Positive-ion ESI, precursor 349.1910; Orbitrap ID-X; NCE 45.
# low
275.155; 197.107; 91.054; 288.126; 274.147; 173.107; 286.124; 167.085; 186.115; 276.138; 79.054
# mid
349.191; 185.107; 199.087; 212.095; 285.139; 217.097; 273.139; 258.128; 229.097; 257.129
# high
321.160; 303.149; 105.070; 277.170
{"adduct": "[M+H]+", "formula": "C22H24N2O2", "smiles": "C(=O)(OCC)c1cnc2c(C)cc(C)cc2c1NCCc1ccccc1"}
